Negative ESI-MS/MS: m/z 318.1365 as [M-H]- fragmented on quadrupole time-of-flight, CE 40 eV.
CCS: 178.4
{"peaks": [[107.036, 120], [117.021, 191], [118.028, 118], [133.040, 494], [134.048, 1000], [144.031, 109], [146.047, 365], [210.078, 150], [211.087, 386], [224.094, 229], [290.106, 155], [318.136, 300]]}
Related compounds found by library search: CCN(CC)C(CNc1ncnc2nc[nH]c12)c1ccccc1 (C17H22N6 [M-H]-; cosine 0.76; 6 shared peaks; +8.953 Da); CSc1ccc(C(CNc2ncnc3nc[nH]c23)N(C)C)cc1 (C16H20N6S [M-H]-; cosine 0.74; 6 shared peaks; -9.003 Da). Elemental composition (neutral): C18H17N5O. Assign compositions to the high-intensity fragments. 290.106 C16H12N5O-, 224.094 C12H10N5-, 210.078 C11H8N5-, 146.047 C6H4N5-, 144.031 C6H2N5-, 134.048 C5H4N5-, 117.021 C5HN4-. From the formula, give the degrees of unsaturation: 13. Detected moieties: benzene ring, piperidine, imidazole, pyrimidine. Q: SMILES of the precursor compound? C1=CC2(CCCN(c3ncnc4nc[nH]c34)C2)Oc2ccccc21. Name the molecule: 1'-(7H-purin-6-yl)spiro[chromene-2,3'-piperidine].
